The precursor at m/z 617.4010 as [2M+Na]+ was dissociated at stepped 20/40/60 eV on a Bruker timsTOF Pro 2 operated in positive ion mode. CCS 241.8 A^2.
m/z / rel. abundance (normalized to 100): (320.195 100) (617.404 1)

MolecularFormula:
C15H27N3O3
Top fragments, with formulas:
320.195 C15H27N3NaO3+
